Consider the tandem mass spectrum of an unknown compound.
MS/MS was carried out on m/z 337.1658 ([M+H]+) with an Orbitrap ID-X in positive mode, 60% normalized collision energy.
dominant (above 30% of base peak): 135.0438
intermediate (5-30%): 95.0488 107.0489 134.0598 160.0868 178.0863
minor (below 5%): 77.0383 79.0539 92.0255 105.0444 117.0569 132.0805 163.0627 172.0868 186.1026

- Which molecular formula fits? C19H20N4O2
- Structure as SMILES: COc1ccccc1C(=O)NCCn1nc(-c2cccnc2)cc1C
